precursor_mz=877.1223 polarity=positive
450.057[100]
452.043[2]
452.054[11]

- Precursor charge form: [2M+Na]+
- Formula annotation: C20H17N3O4S2
- What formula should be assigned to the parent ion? C40H34N6NaO8S4+
- Instrument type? Bruker timsTOF Pro 2
- Energy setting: 40 eV
- Collision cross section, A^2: 281.4
